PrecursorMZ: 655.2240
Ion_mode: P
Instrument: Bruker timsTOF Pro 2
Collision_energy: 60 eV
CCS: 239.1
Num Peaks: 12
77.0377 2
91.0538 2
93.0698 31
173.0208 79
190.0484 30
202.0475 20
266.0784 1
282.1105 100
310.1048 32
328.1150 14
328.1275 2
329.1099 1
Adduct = [2M+H]+
Neutral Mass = 327.1082
Formula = C16H16F3NO3
Smiles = O=C(O)C1CC2CCC1N(C(=O)c1ccc(C(F)F)cc1F)C2
